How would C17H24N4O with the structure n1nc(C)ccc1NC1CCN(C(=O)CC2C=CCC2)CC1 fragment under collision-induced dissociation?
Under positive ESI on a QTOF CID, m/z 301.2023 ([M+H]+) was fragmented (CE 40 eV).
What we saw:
[65.038, 3]; [67.054, 26]; [81.069, 4]; [82.065, 11]; [84.080, 77]; [95.060, 2]; [109.065, 2]; [110.071, 100]; [112.087, 6]; [122.071, 7]; [148.088, 6]; [176.119, 22]; [193.145, 25].
CCS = 173.7
